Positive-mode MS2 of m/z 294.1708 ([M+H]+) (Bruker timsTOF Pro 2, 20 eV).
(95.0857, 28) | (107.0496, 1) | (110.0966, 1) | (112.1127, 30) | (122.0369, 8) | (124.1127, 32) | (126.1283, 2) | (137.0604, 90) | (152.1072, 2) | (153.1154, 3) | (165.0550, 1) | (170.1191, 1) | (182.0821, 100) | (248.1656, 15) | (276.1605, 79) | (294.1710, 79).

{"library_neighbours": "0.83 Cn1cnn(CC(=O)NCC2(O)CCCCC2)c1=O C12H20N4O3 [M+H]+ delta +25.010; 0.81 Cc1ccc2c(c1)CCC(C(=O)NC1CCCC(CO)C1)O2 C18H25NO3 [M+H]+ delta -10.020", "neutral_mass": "293.1627", "formula": "C16H23NO4", "groups": "amide, alcohol, methoxy, benzene ring", "smiles": "COc1ccccc1OCC(=O)NC1CCCC1(C)CO", "name": "N-[2-(hydroxymethyl)-2-methylcyclopentyl]-2-(2-methoxyphenoxy)acetamide"}
